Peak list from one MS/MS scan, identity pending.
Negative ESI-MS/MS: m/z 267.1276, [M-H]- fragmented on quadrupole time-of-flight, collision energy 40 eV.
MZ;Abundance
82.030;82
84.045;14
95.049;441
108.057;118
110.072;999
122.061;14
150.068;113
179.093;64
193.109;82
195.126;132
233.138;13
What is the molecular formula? C12H20N4OS. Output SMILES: Cc1cc(NC(=O)CN2CCCSCC2)n(C)n1.
